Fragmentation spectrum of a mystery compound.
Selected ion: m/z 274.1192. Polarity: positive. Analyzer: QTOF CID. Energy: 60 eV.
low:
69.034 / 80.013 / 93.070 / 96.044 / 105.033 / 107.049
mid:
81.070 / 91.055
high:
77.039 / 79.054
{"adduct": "[M+H]+", "formula": "C14H15N3O3", "smiles": "O=C1C2CC=CCC2C(=O)N1Cc1noc(C2CC2)n1"}
